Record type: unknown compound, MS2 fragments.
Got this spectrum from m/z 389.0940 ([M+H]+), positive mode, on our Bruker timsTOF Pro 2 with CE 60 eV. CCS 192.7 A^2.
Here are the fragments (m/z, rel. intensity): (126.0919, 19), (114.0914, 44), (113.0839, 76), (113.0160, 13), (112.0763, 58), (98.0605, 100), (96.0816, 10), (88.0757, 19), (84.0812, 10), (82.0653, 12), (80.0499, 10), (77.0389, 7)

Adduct [M+H]+ -> M = 389.0940 - 1.0073 = 388.0867 Da
formula_candidates=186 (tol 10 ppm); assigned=C16H21ClN2O5S; error=+1.9 ppm; rdbe=7
Main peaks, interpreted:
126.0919 C7H12NO+, loss of C9H10ClNO4S
114.0914 C6H12NO+, loss of C10H10ClNO4S
113.0839 C6H11NO+, loss of C10H11ClNO4S
113.0160 C6H6Cl+, loss of C10H16N2O5S
112.0763 C6H10NO+, loss of C10H12ClNO4S
98.0605 C5H8NO+, loss of C11H14ClNO4S
88.0757 C4H10NO+, loss of C12H12ClNO4S
Each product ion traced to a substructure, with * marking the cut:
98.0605 *C1OCCN(C)C1*
The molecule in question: 5-chloro-2-methyl-3-({4-methyl-octahydro-2H-pyrido[4,3-b][1,4]oxazin-6-yl}sulfonyl)benzoic acid (C16H21ClN2O5S), SMILES Cc1c(C(=O)O)cc(Cl)cc1S(=O)(=O)N1CCC2OCCN(C)C2C1.
Stereochemical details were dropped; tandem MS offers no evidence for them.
